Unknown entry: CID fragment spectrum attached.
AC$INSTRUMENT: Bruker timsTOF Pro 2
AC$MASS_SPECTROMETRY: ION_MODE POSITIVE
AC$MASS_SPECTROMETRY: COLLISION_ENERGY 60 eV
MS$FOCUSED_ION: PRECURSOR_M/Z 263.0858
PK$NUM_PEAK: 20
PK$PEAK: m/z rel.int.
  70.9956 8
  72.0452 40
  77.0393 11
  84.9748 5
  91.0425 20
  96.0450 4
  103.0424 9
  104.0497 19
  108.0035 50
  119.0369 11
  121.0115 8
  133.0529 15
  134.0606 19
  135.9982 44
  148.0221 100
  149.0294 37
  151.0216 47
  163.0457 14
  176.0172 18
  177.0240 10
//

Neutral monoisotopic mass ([M+H]+): 263.0858 - 1.0073 = 262.0785 Da
32 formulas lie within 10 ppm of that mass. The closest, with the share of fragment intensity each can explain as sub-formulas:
C10H15FN2O3S -0.8 ppm, 74%
C13H14N2O2S +3.5 ppm, 100%
C8H15ClN6S +6.8 ppm, 66%
Best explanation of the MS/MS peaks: C13H14N2O2S (+3.5 ppm, RDBE 8).
The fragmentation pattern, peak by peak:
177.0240 C9H7NOS+, loss of C4H8NO
176.0172 C9H6NOS+, loss of C4H9NO
163.0457 C9H9NS+, loss of C4H6NO2
149.0294 C8H7NS+, loss of C5H8NO2
148.0221 C8H6NS+, loss of C5H9NO2
77.0393 C6H5+, loss of C7H10N2O2S; phenyl
72.0452 C3H6NO+, loss of C10H9NOS
The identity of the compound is CN(C)C(=O)c1cnc(-c2ccc(OC)cc2)s1, formula C13H14N2O2S.
